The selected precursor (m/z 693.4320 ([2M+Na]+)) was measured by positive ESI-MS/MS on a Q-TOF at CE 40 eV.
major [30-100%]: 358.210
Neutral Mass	335.2209
Formula	C18H29N3O3
Precursor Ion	C36H58N6NaO6+
